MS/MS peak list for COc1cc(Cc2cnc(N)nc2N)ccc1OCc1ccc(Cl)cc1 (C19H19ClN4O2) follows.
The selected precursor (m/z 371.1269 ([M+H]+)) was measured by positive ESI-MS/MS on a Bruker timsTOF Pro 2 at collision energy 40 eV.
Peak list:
n;m/z (Th);I(rel)
1;245.104;1000
2;217.109;122
3;216.101;69
4;123.067;55
Ion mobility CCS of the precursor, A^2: 180.3
